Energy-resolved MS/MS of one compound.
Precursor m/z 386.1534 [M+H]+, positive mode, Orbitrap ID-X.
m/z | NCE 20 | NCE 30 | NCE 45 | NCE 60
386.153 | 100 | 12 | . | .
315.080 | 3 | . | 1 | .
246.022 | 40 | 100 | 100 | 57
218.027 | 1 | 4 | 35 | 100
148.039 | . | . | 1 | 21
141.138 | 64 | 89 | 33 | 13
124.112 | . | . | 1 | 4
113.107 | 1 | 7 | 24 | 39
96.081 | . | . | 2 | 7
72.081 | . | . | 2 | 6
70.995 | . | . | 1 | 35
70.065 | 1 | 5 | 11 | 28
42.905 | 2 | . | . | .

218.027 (C11H8NO2S+) becomes the base peak at high energy, while 386.153 (C20H24N3O3S+) holds that role at low energy.
1. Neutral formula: C20H23N3O3S
2. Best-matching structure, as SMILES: O1COc2cc(-c3nc(CC(=O)N4CCC(N5CCCC5)C4)cs3)ccc21
